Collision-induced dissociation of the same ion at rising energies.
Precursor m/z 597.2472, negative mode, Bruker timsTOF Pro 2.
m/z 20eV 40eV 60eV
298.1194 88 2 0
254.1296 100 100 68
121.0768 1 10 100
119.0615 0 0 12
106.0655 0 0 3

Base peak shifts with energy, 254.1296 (C15H16N3O-) first, then 121.0768 (C7H9N2-) at the top of the ramp.
Which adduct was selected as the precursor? [2M-H]-. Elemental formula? C16H17N3O3. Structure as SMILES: C1CCc2c(C(=O)Nc3cccc(CC(=O)O)c3)cnn2C1.
